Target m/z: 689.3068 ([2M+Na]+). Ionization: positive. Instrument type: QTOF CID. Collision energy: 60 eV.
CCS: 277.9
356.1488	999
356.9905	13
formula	C19H19N5O
rdbe	13
